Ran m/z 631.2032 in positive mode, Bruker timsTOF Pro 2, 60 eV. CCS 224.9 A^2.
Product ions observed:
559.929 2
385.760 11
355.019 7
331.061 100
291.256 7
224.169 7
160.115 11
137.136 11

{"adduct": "[2M+Na]+", "formula": "C13H18F2N2O2S", "smiles": "c1(CNC(=O)N2CCC(F)(F)C(CO)C2)ccc(C)s1"}
